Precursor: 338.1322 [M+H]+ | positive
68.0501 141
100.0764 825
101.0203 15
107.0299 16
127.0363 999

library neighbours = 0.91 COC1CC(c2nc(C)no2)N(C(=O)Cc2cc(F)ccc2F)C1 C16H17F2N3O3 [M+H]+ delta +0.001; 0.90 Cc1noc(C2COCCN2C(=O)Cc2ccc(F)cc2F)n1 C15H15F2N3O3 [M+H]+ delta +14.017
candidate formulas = C9H17F2N9OS (+1.3 ppm), C16H20FN3O2S (-3.3 ppm), C16H17F2N3O3 (+3.3 ppm), C9H20FN9S2 (-5.3 ppm), C14H25FNO3PS (-8.2 ppm); 58 CHNOPSFCl formulas within 10 ppm
formula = C16H17F2N3O3
fragments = 127.0363 C7H5F2+; 100.0764 C5H10NO+; 68.0501 C4H6N+
groups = amide, methoxy, benzene ring, pyrrolidine, aryl fluoride
smiles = COC1CC(c2nc(C)no2)N(C(=O)Cc2ccc(F)cc2F)C1
instrument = Bruker timsTOF Pro 2
collision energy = 40 eV
ccs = 171.9
